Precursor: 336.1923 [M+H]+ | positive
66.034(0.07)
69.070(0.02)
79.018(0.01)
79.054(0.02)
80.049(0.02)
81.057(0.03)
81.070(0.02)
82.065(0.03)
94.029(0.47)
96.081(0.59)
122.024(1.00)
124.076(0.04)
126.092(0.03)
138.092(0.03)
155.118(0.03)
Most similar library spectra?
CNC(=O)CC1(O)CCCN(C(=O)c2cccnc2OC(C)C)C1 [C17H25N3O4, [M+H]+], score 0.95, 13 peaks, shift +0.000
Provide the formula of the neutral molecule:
C17H25N3O4
Give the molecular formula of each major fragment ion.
155.118 C8H15N2O+, 126.092 C7H12NO+, 124.076 C7H10NO+, 122.024 C6H4NO2+, 96.081 C6H10N+, 94.029 C5H4NO+, 81.057 C5H7N+, 66.034 C4H4N+
Molecular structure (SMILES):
CNC(=O)CC1(O)CCCN(C(=O)c2ccc(OC(C)C)nc2)C1
Instrument:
Bruker timsTOF Pro 2
Energy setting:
60 eV
CCS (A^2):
185.4
